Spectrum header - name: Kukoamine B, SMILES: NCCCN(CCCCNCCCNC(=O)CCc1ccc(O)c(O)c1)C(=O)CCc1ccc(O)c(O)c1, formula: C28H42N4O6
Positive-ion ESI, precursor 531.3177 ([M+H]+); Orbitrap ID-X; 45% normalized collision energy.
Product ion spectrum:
112.112 46 C7H14N+
123.044 32 C7H7O2+
129.138 35 C7H17N2+
165.054 68 C9H9O3+
222.112 999 C12H16NO3+
293.186 287 C16H25N2O3+
